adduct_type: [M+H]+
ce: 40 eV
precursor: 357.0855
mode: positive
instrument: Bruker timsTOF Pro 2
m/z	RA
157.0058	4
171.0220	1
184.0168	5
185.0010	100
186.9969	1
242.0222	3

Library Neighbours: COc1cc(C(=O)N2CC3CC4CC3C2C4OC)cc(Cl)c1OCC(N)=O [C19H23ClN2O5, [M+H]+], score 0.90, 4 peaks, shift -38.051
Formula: C15H17ClN2O6
Smiles: COc1cc(C(=O)N2CCCC2C(=O)O)cc(Cl)c1OCC(N)=O
Name: (2R)-1-[4-(carbamoylmethoxy)-3-chloro-5-methoxybenzoyl]pyrrolidine-2-carboxylic acid
